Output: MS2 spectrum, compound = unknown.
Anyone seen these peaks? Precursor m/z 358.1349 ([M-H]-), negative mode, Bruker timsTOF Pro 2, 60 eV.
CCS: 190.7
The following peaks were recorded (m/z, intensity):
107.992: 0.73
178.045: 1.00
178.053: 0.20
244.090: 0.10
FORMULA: C17H21N5O2S
SMILES: CCc1nc(NC(c2nc(C)no2)C2CCOCC2)c2ccsc2n1
